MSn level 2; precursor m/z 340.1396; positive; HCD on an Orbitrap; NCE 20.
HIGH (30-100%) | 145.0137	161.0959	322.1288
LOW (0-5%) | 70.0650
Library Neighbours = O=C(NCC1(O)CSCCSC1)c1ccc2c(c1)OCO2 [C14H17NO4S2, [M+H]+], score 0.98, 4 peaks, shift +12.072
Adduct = [M+H]+
Candidate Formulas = C13H21F3N3O2P (-0.1 ppm), C17H25NO2S2 (-1.0 ppm), C16H21NO7 (+1.5 ppm), C17H17N5O3 (-2.4 ppm); 25 CHNOPSFCl formulas within 5 ppm
Formula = C17H25NO2S2
Fragments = 322.1288 C17H24NOS2+; 161.0959 C11H13O+; 145.0137 C6H9S2+; 70.0650 C4H8N+
Rdbe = 6
Name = 4-Tert-butyl-N-[(6-hydroxy-1,4-dithiepan-6-yl)methyl]benzamide
Smiles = CC(C)(C)c1ccc(C(=O)NCC2(O)CSCCSC2)cc1
